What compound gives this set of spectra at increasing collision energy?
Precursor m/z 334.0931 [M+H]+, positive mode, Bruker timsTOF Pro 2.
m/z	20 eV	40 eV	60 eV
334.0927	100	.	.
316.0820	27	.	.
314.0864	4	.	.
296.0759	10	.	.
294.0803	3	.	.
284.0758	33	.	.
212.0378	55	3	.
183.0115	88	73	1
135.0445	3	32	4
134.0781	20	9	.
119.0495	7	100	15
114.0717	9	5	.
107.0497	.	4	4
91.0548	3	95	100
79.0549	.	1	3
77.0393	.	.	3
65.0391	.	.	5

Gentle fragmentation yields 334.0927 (C14H18F2NO4S+) as the main ion, while stronger fragmentation makes 91.0548 (C7H7+) the main ion.
formula: C14H17F2NO4S
name: [1-(2,3-dihydro-1-benzofuran-7-sulfonyl)-4,4-difluoropiperidin-3-yl]methanol
smiles: C1CC(F)(F)C(CO)CN1S(=O)(=O)c1cccc2c1OCC2
